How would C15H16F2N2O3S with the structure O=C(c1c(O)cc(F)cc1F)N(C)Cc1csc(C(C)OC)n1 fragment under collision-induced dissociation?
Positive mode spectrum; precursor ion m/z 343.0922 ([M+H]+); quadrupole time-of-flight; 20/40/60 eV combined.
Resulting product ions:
S (30-100%) | 124.022; 155.064; 156.049; 157.010; 187.091; 311.066
M (5-30%) | 100.021; 126.037; 280.025; 291.060; 343.092
